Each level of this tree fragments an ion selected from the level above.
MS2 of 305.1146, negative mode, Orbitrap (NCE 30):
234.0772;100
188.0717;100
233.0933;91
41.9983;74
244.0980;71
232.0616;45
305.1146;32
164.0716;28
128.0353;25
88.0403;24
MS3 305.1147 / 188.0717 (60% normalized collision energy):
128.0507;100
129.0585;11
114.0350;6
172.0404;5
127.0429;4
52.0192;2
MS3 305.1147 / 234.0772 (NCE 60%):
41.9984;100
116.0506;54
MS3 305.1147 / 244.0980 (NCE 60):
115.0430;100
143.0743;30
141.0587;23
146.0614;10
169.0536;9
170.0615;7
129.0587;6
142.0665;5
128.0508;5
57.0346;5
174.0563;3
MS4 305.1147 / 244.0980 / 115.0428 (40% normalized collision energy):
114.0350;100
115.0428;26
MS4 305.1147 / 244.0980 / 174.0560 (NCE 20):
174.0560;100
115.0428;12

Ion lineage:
C15H17N2O5-, minus C4H7NO3 gives C11H10NO2-
C15H17N2O5-, minus CH3NO2 gives C14H14NO3-, minus C6H9O3 gives C8H5N-
C15H17N2O5-, minus CH3NO2 gives C14H14NO3-, minus C4H6O gives C10H8NO2-
Adduct: [M-H]-
Formula: C15H18N2O5
Smiles: COC(=O)c1ccc2c(c1)CCC(NC(=O)C(C)O)C(=O)N2
